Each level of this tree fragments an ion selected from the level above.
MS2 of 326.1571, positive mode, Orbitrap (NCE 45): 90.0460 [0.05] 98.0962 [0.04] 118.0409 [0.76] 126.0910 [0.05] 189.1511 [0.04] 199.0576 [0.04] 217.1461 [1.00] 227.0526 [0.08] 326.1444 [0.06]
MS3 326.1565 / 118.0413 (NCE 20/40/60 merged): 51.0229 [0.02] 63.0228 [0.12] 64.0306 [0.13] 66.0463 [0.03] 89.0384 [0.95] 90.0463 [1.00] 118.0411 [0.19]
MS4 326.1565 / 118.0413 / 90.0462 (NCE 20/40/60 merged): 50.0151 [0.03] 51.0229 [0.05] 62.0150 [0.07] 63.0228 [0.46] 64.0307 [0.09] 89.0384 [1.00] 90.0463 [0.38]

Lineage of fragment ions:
C20H24NOS+, minus C12H18NS gives C8H6O+, minus CO gives C7H6+
Which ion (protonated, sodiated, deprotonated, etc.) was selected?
[M+H]+
Elemental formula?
C20H23NOS
What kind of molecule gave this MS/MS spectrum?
Benzoic acids and derivatives
Annotated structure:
O=C(c1ccc(CSc2ccccc2)cc1)N1CCCCCC1
